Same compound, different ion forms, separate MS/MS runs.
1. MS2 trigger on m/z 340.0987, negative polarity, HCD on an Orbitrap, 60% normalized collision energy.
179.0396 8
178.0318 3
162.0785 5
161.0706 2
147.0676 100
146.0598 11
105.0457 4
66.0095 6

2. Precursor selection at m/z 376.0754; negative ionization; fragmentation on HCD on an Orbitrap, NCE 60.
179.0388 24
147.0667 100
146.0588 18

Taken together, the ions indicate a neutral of 341.1060 from 340.0987 as [M-H]-, 341.1060 from 376.0754 as [M+Cl]-.
formula	C15H15N7OS
smiles	Cc1cc(C)n2nc(SCC(=O)NN=Cc3cccnc3)nc2n1
name	2-[(5,7-dimethyl[1,2,4]triazolo[1,5-a]pyrimidin-2-yl)sulfanyl]-N'-(3-pyridinylmethylene)acetohydrazide
